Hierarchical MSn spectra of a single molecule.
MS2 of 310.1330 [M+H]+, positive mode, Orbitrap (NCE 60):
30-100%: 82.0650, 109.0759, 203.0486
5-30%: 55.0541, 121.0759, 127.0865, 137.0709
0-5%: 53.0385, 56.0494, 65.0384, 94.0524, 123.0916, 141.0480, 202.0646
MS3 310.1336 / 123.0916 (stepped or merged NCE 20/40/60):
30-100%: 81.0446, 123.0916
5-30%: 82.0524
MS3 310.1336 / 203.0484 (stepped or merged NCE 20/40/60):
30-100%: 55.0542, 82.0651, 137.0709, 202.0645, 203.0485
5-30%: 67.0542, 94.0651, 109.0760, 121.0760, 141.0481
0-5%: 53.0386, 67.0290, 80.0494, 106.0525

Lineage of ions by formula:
C13H20N5O2S+, minus C6H9N3O2S gives C7H11N2+
1. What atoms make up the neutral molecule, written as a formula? C13H19N5O2S
2. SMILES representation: CCc1cc(CNS(=O)(=O)c2cn3c(n2)CCCC3)[nH]n1
3. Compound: N-[(3-ethyl-1H-pyrazol-5-yl)methyl]-5H,6H,7H,8H-imidazo[1,2-a]pyridine-2-sulfonamide
